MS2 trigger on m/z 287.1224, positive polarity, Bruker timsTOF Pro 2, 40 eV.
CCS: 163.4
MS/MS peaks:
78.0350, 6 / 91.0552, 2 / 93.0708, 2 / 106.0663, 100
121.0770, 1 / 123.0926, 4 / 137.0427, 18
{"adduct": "[M+H]+", "neutral_mass": "286.1140", "precursor_ion": "C16H19N2OS+", "fragments": "137.0427 C8H9S+, 123.0926 C7H11N2+, 106.0663 C7H8N+, 78.0350 C5H4N+", "formula": "C16H18N2OS", "rdbe": "9", "groups": "amide, thioether, benzene ring, pyridine", "smiles": "Cc1ccccc1SCC(=O)NC(C)c1ccccn1"}
